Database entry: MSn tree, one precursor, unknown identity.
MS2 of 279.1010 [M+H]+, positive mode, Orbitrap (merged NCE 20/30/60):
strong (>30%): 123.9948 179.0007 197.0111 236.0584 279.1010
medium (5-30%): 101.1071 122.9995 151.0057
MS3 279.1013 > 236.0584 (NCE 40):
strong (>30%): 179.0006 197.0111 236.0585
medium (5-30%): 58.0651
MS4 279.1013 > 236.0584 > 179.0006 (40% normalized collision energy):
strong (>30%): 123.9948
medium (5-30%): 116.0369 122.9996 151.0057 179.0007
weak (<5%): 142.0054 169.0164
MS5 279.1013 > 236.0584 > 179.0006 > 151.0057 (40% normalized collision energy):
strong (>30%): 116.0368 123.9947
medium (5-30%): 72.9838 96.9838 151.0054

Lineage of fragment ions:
C13H16ClN4O+ -(C2H5N)-> C11H11ClN3O+ -(C3H7N)-> C8H4ClN2O+ -(CO)-> C7H4ClN2+
Molecular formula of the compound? C13H15ClN4O
Compound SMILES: N1(C(=O)c2n[nH]c3ccc(Cl)cc23)CCN(C)CC1
